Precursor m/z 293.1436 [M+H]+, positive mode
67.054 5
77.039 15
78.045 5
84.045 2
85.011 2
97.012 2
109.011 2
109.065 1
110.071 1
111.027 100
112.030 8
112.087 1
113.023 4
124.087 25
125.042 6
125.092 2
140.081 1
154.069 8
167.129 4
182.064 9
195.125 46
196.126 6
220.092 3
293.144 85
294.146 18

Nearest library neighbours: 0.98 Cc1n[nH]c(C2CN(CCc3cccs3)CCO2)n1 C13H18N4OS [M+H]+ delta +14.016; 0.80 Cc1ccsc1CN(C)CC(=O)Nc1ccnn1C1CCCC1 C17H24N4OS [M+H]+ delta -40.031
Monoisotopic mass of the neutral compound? 292.1358
Neutral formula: C14H20N4OS
Structure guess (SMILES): CCc1n[nH]c(C2CN(CCc3cccs3)CCO2)n1
Which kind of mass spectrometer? Bruker timsTOF Pro 2
CE: 20/40/60 eV combined
CCS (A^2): 162.8
